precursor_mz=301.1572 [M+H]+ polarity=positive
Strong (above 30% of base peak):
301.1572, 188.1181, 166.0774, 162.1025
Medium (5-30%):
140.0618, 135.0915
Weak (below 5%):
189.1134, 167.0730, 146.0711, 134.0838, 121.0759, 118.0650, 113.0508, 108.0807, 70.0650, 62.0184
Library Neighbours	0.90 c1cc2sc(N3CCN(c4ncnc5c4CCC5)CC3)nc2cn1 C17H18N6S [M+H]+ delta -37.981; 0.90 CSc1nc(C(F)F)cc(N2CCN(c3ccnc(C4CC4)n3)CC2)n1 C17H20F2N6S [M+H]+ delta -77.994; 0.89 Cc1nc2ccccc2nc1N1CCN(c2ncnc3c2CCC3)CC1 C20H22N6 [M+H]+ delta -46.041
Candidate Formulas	C9H25ClN6OS (+0.1 ppm), C15H17FN6 (+0.2 ppm), C12H26FO5P (-0.9 ppm), C13H26ClFO4 (-1.5 ppm); 16 CHNOPSFCl formulas within 5 ppm
Formula	C15H17FN6
Fragments	188.1181 C11H14N3+; 166.0774 C8H9FN3+; 162.1025 C9H12N3+; 140.0618 C6H7FN3+
Smiles	Fc1cncnc1N1CCN(c2cc(C3CC3)ncn2)CC1
Instrument	Orbitrap ID-X
Collision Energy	45% (normalized)
